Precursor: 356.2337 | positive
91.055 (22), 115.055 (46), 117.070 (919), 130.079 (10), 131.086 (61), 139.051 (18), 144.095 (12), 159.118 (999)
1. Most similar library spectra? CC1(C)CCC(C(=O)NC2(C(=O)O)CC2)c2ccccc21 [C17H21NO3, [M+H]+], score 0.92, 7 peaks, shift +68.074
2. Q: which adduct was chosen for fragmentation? [M+H]+
3. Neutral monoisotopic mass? 355.2260
4. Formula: C21H29N3O2
5. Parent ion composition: C21H30N3O2+
6. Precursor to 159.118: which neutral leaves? C9H15N3O2
7. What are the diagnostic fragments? 91.055 = benzyl/tropylium
8. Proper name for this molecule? N-(2,2-dimethyl-1,2,3,4-tetrahydronaphthalen-1-yl)-4-[3-(propan-2-yl)-1,2,4-oxadiazol-5-yl]butanamide
9. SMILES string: CC(C)c1noc(CCCC(=O)NC2c3ccccc3CCC2(C)C)n1
10. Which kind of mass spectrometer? Bruker timsTOF Pro 2
11. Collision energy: 40 eV
12. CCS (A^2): 192.5
